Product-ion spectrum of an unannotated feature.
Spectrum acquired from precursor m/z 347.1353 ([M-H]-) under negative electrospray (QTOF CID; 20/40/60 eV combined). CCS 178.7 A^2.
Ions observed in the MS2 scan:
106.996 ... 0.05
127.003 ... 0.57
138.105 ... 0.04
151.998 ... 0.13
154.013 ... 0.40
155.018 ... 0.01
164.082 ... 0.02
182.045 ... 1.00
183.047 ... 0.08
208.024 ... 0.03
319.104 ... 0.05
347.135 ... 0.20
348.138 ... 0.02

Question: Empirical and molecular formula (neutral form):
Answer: C17H21FN4OS
Question: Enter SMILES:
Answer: C1(NC(=O)NCCCc2cn[nH]c2C)CCSc2c(F)cccc21
